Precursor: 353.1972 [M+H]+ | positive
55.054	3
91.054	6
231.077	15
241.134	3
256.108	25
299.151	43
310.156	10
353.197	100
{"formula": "C20H24N4O2", "rdbe": "11", "smiles": "C1CC1CN1CCN(C(=O)c2cnc(OCc3ccccc3)cn2)CC1", "instrument": "Orbitrap ID-X", "collision_energy": "20% (normalized)"}
